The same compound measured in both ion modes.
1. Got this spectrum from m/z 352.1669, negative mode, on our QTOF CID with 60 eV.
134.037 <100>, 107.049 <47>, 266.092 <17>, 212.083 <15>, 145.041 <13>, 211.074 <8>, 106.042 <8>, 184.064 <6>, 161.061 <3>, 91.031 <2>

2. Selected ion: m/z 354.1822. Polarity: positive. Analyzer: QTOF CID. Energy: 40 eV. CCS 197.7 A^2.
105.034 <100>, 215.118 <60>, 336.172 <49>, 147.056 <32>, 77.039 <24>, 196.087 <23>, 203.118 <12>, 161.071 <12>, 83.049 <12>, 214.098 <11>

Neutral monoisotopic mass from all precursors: 353.1742 from 352.1669 as [M-H]-; 353.1749 from 354.1822 as [M+H]+.
{"formula": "C20H23N3O3", "fragments": "from the [M+H]+ precursor, 336.172 C20H22N3O2+, 215.118 C13H15N2O+, 147.056 C8H7N2O+, 105.034 C7H5O+, 77.039 C6H5+", "smiles": "CC(C(=O)Nc1ccc(NC(=O)c2ccccc2)nc1)C1CCOCC1"}
